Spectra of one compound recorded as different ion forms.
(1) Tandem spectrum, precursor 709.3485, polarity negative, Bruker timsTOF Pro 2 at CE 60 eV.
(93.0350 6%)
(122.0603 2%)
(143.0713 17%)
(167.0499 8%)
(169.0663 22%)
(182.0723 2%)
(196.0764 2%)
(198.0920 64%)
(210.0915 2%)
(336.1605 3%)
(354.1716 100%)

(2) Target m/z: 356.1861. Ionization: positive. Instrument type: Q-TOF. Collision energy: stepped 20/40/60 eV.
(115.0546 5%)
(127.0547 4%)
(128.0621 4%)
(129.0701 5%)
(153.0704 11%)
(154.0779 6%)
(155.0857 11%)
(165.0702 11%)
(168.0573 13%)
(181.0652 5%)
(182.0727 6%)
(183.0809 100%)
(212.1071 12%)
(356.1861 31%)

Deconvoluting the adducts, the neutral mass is 355.1779 from 709.3485 as [2M-H]-; 355.1788 from 356.1861 as [M+H]+.
1. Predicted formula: C21H25NO4
2. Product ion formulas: from the [2M-H]- precursor, 354.1716 C21H24NO4-; 198.0920 C13H12NO-; 169.0663 C12H9O-; 167.0499 C12H7O-; 143.0713 C7H11O3-
3. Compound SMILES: c1ccc(Oc2cccc(CNCC(C(=O)O)C3CCOCC3)c2)cc1
